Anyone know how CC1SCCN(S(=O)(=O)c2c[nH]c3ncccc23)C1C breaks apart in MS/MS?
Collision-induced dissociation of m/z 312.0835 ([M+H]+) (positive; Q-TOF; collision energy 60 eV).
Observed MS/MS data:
```text
m/z 78.034 intensiteit 38
m/z 91.042 intensiteit 190
m/z 102.036 intensiteit 21 <C4H8NS+>
m/z 117.045 intensiteit 62 <C7H5N2+>
m/z 118.053 intensiteit 1000 <C7H6N2+>
m/z 132.059 intensiteit 24
m/z 133.040 intensiteit 130
m/z 135.055 intensiteit 77
m/z 163.033 intensiteit 23
m/z 166.020 intensiteit 27
m/z 183.022 intensiteit 44 <C7H7N2O2S+>
```
Collision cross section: 174.0
